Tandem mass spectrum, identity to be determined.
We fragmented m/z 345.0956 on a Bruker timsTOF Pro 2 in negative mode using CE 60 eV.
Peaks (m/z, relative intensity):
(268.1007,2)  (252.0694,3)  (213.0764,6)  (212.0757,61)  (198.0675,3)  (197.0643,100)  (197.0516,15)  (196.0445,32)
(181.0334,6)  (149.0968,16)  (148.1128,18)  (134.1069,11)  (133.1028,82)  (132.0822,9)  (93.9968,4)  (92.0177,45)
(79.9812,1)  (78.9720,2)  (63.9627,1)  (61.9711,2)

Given [M-H]-, one obtains M = 345.0956 + 1.0073 = 346.1029 Da.
With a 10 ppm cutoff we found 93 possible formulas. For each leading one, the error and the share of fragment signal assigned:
C13H20FN4O2PS 0.0 ppm, 100%
C14H20ClFN4OS -0.5 ppm, 92%
C12H16F2N6O2S +1.5 ppm, 100%
C14H22N2O4S2 +2.2 ppm, 100%
Fragment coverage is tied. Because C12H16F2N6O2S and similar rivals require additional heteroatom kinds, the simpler C14H22N2O4S2 is chosen (+2.2 ppm; RDBE 5).
Explained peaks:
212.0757 C10H14NO2S-, loss of C4H7NO2S
197.0643 C10H13O2S-, loss of C4H8N2O2S
196.0445 C9H10NO2S-, loss of C5H11NO2S
181.0334 C9H9O2S-, loss of C5H12N2O2S
133.1028 C10H13-, loss of C4H8N2O4S2
93.9968 CH4NO2S-, loss of C13H17NO2S
92.0177 C2H6NOS-, loss of C12H15NO3S
Which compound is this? 2-(4-tert-butylbenzenesulfonamido)-N-[dimethyl(oxo)-lambda6-sulfanylidene]acetamide, C14H22N2O4S2, SMILES CC(C)(C)c1ccc(S(=O)(=O)NCC(=O)N=S(C)(C)=O)cc1.
